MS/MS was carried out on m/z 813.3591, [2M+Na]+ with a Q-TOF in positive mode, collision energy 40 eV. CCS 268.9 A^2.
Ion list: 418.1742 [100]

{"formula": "C22H25N3O4"}
